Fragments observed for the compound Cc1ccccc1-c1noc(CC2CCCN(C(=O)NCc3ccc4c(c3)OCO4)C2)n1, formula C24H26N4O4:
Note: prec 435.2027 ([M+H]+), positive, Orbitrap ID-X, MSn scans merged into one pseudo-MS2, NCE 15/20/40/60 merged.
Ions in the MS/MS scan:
51.0229:41[C4H3+] 77.0384:18[C6H5+] 79.0540:8[C6H7+] 95.0490:19[C6H7O+] 105.0333:9[C7H5O+] 105.0445:5[C6H5N2+] 135.0437:100[C8H7O2+] 435.2021:5[C24H27N4O4+]
